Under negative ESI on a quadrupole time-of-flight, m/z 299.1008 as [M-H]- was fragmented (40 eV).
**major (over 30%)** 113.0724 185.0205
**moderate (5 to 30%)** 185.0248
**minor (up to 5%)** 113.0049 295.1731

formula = C14H15F3N2O2
smiles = NC(=O)C1CCN(C(=O)Cc2cccc(C(F)(F)F)c2)C1
name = 1-{2-[3-(trifluoromethyl)phenyl]acetyl}pyrrolidine-3-carboxamide
